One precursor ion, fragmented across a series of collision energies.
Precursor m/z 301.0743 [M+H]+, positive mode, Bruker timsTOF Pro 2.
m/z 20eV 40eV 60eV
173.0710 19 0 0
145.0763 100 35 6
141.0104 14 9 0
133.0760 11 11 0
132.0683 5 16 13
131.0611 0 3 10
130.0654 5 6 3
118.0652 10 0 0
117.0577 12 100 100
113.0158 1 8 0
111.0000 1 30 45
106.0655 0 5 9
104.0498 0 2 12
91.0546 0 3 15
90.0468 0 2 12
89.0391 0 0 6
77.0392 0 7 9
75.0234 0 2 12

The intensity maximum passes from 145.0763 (C9H9N2+) at low energy to 117.0577 (C8H7N+) at high energy.
Top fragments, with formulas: 173.0710 C10H9N2O+; 145.0763 C9H9N2+; 141.0104 C7H6ClO+; 133.0760 C8H9N2+; 132.0683 C8H8N2+; 118.0652 C8H8N+; 117.0577 C8H7N+; 111.0000 C6H4Cl+. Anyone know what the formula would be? C16H13ClN2O2. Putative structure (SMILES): N#CCc1ccccc1NC(=O)COc1cccc(Cl)c1.
